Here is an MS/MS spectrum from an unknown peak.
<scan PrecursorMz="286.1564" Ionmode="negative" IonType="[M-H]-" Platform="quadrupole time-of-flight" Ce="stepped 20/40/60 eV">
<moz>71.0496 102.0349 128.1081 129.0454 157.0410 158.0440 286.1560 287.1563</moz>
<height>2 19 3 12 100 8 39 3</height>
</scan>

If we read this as [M-H]-, the neutral should be 286.1564 + 1.0073 = 287.1637 Da.
Within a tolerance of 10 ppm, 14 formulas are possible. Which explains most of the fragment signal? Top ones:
C8H23ClFN7O 0.0 ppm, 70%
C7H23FN7O2P +0.7 ppm, 70%
C16H21N3O2 +1.0 ppm, 91%
Taking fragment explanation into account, C16H21N3O2 ranks highest (+1.0 ppm; RDBE 8).
The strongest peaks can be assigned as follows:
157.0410 C9H5N2O-, loss of C7H15NO
129.0454 C8H5N2-, loss of C8H15NO2
128.1081 C7H14NO-, loss of C9H6N2O
102.0349 C7H4N-, loss of C9H16N2O2
The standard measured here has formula C16H21N3O2 and structure CCC1(C)CN(C(=O)NCc2ccc(C#N)cc2)CCO1.
